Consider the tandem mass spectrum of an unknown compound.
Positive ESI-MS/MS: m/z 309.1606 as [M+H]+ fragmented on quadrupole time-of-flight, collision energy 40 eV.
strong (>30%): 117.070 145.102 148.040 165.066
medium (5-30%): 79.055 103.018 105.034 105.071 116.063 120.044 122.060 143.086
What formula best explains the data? C19H20N2O2
Best-matching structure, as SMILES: CC1(NC(=O)c2ccc(C(N)=O)cc2)CCc2ccccc2C1
